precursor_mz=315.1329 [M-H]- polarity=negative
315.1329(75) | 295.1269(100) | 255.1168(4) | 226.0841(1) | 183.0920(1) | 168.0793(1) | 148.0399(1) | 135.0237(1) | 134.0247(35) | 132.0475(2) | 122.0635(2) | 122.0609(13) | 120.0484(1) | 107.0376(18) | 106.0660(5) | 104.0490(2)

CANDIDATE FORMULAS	C15H19F3N2O2 (+1.0 ppm), C11H21N6O3P (-3.5 ppm), C9H22ClFN6O3 (-7.6 ppm), C14H27Cl2FO2 (+9.4 ppm); 43 CHNOPSFCl formulas within 10 ppm
FORMULA	C15H19F3N2O2
FRAGMENTS	295.1269 C15H17F2N2O2-; 134.0247 C7H4NO2-; 107.0376 C6H5NO-
NAME	N-(3-methoxyphenyl)-2-[3-(trifluoromethyl)piperidin-1-yl]acetamide
SMILES	COc1cccc(NC(=O)CN2CCCC(C(F)(F)F)C2)c1
INSTRUMENT	Bruker timsTOF Pro 2
COLLISION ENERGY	20/40/60 eV combined
CCS	173.8
